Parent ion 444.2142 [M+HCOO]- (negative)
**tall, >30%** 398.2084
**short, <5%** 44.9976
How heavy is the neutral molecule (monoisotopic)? 399.2158. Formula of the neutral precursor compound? C22H29N3O4. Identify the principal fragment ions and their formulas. 398.2084 C22H28N3O4-. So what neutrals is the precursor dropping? CH2O2 (formic acid from the adduct) to 398.2084. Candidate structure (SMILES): COc1ccc(C2(C(=O)NC3CC(Cn4ccnc4)CC3O)CCOCC2)cc1. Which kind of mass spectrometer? Orbitrap ID-X. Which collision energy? NCE 15%.
